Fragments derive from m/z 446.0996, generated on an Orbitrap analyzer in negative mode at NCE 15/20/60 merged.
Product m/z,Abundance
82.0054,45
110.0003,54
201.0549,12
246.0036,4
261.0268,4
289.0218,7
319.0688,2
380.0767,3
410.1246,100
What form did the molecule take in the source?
[M+Cl]-
What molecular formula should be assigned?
C22H21NO7
Count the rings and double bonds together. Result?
13
Functional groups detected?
amide; methoxy; benzene ring
SMILES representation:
COc1cc(NC(=O)c2cc(=O)c(OCc3ccccc3)co2)cc(OC)c1OC
